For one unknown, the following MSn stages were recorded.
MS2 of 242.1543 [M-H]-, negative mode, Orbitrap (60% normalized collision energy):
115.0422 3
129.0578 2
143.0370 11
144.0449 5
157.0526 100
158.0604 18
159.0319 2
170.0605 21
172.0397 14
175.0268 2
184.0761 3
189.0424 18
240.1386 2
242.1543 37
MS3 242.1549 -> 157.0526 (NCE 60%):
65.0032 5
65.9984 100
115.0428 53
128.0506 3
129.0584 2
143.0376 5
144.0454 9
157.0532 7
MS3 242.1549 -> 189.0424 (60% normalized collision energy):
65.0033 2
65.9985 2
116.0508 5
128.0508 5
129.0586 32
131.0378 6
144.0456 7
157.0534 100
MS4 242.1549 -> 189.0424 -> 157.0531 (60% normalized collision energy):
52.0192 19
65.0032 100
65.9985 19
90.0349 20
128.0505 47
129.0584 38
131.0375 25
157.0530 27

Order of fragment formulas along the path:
C16H20NO- -(C6H13)-> C10H7NO-
{"formula": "C16H21NO", "smiles": "CCCCCCCc1cc(=O)c2ccccc2[nH]1", "name": "2-heptylquinolin-4(1H)-one"}
